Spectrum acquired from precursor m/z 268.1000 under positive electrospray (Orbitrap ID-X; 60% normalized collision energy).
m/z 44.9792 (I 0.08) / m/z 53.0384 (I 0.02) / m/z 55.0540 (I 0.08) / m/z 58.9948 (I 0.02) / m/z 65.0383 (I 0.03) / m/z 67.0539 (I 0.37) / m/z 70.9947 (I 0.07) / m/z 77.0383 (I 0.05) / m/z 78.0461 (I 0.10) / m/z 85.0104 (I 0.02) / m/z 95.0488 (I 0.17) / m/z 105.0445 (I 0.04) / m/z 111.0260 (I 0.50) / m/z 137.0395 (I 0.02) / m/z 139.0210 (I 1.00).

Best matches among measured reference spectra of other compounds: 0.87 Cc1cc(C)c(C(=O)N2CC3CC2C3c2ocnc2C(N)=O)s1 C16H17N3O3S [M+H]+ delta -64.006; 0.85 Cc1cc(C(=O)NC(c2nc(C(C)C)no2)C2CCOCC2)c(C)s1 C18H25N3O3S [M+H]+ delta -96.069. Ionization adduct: [M+H]+. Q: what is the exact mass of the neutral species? 267.0929. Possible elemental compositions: C13H17NO3S (-0.7 ppm), C7H18N5O2PS (+3.1 ppm), C13H15ClFN3 (-4.2 ppm), C10H18FNO4S (-5.0 ppm); 9 CHNOPSFCl formulas within 5 ppm. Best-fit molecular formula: C13H17NO3S. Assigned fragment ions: 139.0210 C7H7OS+; 111.0260 C6H7S+; 67.0539 C5H7+. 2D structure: Cc1cc(C(=O)N(CC(=O)O)CC2CC2)c(C)s1.
